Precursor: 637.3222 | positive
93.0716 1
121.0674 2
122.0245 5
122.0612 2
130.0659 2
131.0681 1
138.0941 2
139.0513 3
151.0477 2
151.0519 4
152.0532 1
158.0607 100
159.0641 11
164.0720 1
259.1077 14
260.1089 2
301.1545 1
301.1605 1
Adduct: [2M+H]+
Formula: C17H22N2O4
Groups: carboxylic acid; amide; pyridine; piperidine
Smiles: CC(C)Oc1cccnc1C(=O)N1CCC2(CC1)CC2C(=O)O
Instrument: Bruker timsTOF Pro 2
Collision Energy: 60 eV
Ccs: 243.1
